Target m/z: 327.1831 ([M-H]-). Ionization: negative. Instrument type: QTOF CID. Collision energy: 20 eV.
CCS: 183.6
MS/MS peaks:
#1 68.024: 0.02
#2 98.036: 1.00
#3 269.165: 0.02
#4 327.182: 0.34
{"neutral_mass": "328.1899", "formula": "C18H24N4O2", "fragments": "98.036 C3H4N3O-", "groups": "amide; alcohol; benzene ring", "smiles": "Cc1cccc(C(=O)NC2CCCCC2n2cc(CO)nn2)c1C"}
